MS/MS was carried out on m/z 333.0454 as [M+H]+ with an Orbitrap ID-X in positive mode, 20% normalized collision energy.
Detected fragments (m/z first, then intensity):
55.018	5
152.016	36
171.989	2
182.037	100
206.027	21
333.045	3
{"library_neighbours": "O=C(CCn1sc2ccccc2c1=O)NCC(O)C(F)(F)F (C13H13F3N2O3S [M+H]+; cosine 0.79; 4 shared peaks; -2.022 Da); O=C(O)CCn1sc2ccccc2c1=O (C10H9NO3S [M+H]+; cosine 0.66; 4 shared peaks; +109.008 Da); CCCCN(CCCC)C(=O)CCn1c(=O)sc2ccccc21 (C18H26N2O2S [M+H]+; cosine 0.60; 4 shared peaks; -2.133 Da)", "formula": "C16H13ClN2O2S", "precursor_ion": "C16H14ClN2O2S+", "rdbe": "11", "smiles": "O=C(CCSc1nc2ccccc2o1)Nc1ccccc1Cl"}
